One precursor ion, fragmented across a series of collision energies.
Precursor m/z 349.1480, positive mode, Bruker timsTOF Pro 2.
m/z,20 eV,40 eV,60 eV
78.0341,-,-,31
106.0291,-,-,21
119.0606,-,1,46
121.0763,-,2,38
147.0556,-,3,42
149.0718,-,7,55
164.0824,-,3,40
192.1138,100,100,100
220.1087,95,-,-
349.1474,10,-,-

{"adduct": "[M+H]+", "fragments": "220.1087 C11H14N3O2+; 164.0824 C8H10N3O+; 147.0556 C8H7N2O+; 121.0763 C7H9N2+; 119.0606 C7H7N2+; 106.0291 C6H4NO+; 78.0341 C5H4N+", "formula": "C17H18F2N4O2", "smiles": "CCNC(=O)c1ccc(N(C)CC(=O)Nc2cc(F)cc(F)c2)nc1"}
